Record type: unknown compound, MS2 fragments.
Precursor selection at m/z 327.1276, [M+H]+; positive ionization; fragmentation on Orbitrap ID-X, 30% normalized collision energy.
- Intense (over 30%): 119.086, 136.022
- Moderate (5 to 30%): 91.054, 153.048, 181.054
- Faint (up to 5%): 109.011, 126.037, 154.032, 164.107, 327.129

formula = C17H18N4OS
groups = amide; benzene ring; thiophene
smiles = CCC(C(=O)NCc1cn(-c2cccs2)nn1)c1ccccc1
